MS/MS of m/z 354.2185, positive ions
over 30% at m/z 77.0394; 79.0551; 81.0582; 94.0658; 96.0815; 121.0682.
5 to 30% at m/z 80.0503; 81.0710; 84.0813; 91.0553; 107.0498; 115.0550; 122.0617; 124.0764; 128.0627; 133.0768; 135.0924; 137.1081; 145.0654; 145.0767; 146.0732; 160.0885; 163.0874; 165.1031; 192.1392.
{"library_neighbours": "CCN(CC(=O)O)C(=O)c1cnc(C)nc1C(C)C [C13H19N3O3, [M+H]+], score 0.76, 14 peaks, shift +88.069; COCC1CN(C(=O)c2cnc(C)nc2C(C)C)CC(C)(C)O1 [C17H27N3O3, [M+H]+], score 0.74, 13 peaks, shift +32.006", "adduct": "[M+H]+", "neutral_mass": "353.2103", "candidate_formulas": "C16H30F3N3S (-0.1 ppm), C21H27N3O2 (+2.5 ppm), C16H28ClN7 (+5.0 ppm); 30 CHNOPSFCl formulas within 10 ppm", "formula": "C21H27N3O2", "diagnostic_ions": "91.0553 = benzyl/tropylium, 77.0394 = phenyl", "smiles": "c1ccc(OC)cc1C1CCN(C(=O)c2cnc(C)nc2C(C)C)CC1", "instrument": "Bruker timsTOF Pro 2", "collision_energy": "60 eV", "ccs": "195.8"}
